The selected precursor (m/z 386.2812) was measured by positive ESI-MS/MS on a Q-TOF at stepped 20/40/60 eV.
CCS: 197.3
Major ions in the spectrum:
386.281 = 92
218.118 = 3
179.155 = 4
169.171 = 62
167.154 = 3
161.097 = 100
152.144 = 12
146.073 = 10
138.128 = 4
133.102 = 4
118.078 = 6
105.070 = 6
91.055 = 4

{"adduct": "[M+H]+", "formula": "C23H35N3O2", "precursor_ion": "C23H36N3O2+", "fragments": "169.171 C10H21N2+, 161.097 C11H13O+, 152.144 C10H18N+", "smiles": "CN1CCC(C2CCN(C(=O)CNC(=O)c3ccc(C(C)(C)C)cc3)C2)CC1"}
